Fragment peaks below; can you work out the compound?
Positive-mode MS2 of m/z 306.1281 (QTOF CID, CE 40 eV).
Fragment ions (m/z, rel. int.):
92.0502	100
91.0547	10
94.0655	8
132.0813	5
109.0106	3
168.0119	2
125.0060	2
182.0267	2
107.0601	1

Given [M+H]+, one obtains M = 306.1281 - 1.0073 = 305.1208 Da.
42 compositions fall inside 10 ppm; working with C15H19N3O2S (+3.4 ppm; RDBE 8).
The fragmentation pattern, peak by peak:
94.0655 C6H8N+, loss of C9H12N2O2S
92.0502 C6H6N+, loss of C9H14N2O2S
91.0547 C7H7+, loss of C8H13N3O2S; benzyl/tropylium
These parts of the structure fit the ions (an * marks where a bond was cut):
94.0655 *Cc1cccnc1
92.0502 *Cc1cccnc1
91.0547 *Cc1ccccc1*
Record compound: N,N-dimethyl-2-({[(pyridin-3-yl)methyl]amino}methyl)benzene-1-sulfonamide [C15H19N3O2S] CN(C)S(=O)(=O)c1ccccc1CNCc1cccnc1
